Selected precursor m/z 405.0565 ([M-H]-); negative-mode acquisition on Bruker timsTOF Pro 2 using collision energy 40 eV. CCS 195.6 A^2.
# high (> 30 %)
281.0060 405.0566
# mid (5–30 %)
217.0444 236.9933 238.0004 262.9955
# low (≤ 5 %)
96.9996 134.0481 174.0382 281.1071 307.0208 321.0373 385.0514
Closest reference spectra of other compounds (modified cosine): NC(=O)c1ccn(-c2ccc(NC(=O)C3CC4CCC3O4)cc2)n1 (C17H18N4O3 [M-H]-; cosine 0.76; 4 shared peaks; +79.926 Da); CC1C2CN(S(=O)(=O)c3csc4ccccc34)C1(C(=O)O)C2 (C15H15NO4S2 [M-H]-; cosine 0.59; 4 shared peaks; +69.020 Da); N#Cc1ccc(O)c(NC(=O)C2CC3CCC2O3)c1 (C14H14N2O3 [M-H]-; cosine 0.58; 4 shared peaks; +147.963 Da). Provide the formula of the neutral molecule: C16H17F3N2O3S2. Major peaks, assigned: 281.0060 C11H9N2O3S2-, 262.9955 C11H7N2O2S2-, 238.0004 C10H8NO2S2-. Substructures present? amide, aniline nitrogen, sulfonamide, benzene ring, thiophene, trifluoromethyl. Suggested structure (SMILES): CCC(CC(F)(F)F)NC(=O)c1ccc(NS(=O)(=O)c2cccs2)cc1.
